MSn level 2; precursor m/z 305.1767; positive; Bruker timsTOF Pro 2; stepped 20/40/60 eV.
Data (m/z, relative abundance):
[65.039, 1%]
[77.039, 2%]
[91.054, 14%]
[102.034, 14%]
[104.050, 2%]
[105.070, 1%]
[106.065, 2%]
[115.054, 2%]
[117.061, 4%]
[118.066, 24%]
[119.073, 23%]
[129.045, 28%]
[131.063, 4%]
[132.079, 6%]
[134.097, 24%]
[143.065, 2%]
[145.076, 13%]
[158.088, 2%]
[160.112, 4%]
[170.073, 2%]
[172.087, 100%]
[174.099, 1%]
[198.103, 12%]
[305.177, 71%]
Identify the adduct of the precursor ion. [M+H]+. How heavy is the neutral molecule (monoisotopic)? 304.1688. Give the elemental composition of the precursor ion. C19H21N4+. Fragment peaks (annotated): 172.087 C10H10N3+; 134.097 C9H12N+; 129.045 C8H5N2+; 119.073 C8H9N+; 118.066 C8H8N+. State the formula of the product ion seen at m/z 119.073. C8H9N+. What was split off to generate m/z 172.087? C9H11N. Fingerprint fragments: 77.039 = phenyl. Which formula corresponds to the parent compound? C19H20N4. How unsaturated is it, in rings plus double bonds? 12. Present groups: aniline nitrogen; benzene ring; piperazine. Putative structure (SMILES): Cc1cccc(N2CCN(c3cnc4ccccc4n3)CC2)c1.
